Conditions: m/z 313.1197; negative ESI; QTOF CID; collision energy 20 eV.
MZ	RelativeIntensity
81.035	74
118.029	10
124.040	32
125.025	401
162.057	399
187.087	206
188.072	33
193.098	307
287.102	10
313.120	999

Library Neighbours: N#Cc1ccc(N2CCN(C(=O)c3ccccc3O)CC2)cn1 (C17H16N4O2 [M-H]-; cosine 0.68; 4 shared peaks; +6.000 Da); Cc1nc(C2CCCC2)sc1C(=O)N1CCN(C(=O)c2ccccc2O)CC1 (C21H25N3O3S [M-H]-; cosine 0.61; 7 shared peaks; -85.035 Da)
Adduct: [M-H]-
Formula: C17H18N2O4
Precursor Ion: C17H17N2O4-
Smiles: Cc1ccoc1C(=O)N1CCN(C(=O)c2ccccc2O)CC1
Name: 2-[4-(3-methylfuran-2-carbonyl)piperazine-1-carbonyl]phenol
